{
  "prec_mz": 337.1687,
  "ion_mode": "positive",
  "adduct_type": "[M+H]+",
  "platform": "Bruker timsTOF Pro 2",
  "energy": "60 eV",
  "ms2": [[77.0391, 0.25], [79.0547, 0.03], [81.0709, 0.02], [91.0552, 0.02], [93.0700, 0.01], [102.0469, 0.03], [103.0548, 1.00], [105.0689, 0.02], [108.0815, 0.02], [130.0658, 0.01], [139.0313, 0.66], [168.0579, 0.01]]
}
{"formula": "C18H25ClN2O2", "smiles": "NC(=O)C1CCOC1C1CCN(CCc2ccccc2Cl)CC1"}
